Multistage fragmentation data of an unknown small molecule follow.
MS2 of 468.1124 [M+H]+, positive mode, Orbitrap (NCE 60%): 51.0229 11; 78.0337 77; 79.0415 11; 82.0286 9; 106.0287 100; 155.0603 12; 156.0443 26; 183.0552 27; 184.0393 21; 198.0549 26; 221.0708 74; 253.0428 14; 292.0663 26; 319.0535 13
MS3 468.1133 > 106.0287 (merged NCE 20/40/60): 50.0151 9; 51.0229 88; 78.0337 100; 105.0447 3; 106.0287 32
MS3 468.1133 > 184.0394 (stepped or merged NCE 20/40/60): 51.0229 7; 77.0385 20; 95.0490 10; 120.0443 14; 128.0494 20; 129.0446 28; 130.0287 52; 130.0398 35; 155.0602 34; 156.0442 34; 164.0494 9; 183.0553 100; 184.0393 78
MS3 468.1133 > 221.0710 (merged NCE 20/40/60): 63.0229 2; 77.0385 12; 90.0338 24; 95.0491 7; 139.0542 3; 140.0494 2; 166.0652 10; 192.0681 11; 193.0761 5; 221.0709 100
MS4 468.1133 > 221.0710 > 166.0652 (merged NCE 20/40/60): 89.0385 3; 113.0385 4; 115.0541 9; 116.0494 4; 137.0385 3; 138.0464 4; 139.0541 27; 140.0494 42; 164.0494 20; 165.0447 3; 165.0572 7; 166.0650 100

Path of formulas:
C25H18N5O3S+ -(C19H14N4O2S)-> C6H4NO+
C25H18N5O3S+ -(C11H9N3O2S)-> C14H9N2O+ -(C2HNO)-> C12H8N+
1. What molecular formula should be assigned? C25H17N5O3S
2. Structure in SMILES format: O=C(NN=Cc1ccc(Sc2nc3ccccc3c(=O)n2-c2ccccc2)o1)c1ccncc1
3. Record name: N'-({5-[(4-oxo-3-phenyl-3,4-dihydro-2-quinazolinyl)sulfanyl]-2-furyl}methylene)isonicotinohydrazide
